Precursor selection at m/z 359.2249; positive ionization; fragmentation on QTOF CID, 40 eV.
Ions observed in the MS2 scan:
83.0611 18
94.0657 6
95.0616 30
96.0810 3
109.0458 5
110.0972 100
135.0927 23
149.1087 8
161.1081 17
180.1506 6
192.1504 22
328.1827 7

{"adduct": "[M+H]+", "formula": "C20H27FN4O", "rdbe": "9", "smiles": "CN(CC1CCCN(C)C1c1cncn1C)C(=O)Cc1cccc(F)c1"}
